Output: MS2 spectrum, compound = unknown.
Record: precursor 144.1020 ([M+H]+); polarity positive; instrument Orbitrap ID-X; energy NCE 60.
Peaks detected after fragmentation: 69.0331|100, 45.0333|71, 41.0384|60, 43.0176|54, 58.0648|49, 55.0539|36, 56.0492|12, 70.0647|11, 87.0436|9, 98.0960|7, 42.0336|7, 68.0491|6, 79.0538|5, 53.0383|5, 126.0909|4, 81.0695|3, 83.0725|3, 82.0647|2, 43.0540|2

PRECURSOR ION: C7H14NO2+
FORMULA: C7H13NO2
SMILES: O=C(O)C1CCNC1CC
NAME: 2-ethylpyrrolidine-3-carboxylic acid
